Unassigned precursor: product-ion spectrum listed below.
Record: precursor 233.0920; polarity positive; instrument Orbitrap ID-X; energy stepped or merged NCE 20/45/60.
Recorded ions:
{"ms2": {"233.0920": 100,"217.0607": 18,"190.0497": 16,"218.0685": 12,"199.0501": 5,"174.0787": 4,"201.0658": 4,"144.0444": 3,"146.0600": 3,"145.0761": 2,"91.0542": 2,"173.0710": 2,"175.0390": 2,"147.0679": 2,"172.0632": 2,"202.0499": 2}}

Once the [M+H]+ adduct is accounted for, M = 233.0920 - 1.0073 = 232.0847 Da.
Exam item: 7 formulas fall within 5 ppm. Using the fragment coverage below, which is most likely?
C12H12N2O3 -0.3 ppm, 93%
C10H14F2N2S +0.6 ppm, 66%
C6H13N6O2P +4.2 ppm, 26%
Result: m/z 174.0787 explained (C10H10N2O+, C12H12N2O3); not explained (C10H14F2N2S).
Consensus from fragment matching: C12H12N2O3 (-0.3 ppm error, RDBE 8).
Interpretation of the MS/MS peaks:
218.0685 C11H10N2O3+, loss of a methyl radical (CH3)
217.0607 C11H9N2O3+, loss of CH4
201.0658 C11H9N2O2+, loss of methanol (CH4O)
199.0501 C11H7N2O2+, loss of CH6O
174.0787 C10H10N2O+, loss of C2H3O2
Observed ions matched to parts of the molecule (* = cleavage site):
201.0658 *c1ccc(C(=O)O)cc1-c1ccnn1C
199.0501 *c1ccc(C(=O)O)cc1-c1ccnn1C
Verdict: COc1ccc(C(=O)O)cc1-c1ccnn1C (formula C12H12N2O3).
